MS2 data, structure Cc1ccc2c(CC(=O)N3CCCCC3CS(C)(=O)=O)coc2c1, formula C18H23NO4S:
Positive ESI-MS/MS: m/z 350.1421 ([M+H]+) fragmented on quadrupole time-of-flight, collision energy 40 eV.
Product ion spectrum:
84.0814 19 C5H10N+
91.0546 3 C7H7+
98.0970 3 C6H12N+
115.0549 5 C9H7+
117.0706 3 C9H9+
145.0655 100 C10H9O+
178.0906 49 C7H16NO2S+
270.1498 3 C17H20NO2+
Collision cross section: 179.8
